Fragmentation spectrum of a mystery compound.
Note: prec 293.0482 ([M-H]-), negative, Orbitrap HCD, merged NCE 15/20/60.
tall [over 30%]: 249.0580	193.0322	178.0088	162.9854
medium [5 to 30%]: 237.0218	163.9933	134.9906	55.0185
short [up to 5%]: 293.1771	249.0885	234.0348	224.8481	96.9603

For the [M-H]- case the neutral comes to 293.0482 + 1.0073 = 294.0555 Da.
Tolerance 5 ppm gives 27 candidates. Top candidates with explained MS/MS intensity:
C8H15N4O4PS +1.1 ppm, 73%
C14H14O5S -2.4 ppm, 99%
C8H13F3O8 -2.6 ppm, 99%
C6H16ClFN4O4S -3.4 ppm, 86%
Fragment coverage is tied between C14H14O5S and C8H13F3O8; the assignment is C14H14O5S (-2.4 ppm, RDBE 8).
Annotated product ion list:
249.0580 C13H13O3S-, loss of carbon dioxide (CO2)
237.0218 C11H9O4S-, loss of C3H4O
193.0322 C10H9O2S-, loss of C4H4O3
178.0088 C9H6O2S-, loss of C5H7O3
55.0185 C3H3O-, loss of C11H10O4S
Substructures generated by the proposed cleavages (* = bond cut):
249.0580 *CCC(=O)c1cc2cc(OC)c(OC)cc2s1
193.0322 *c1cc2cc(OC)c(OC)cc2s1
Superclass/class: 1-benzothiophenes
This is MSA-2 (C14H14O5S): COc1cc2cc(C(=O)CCC(=O)O)sc2cc1OC
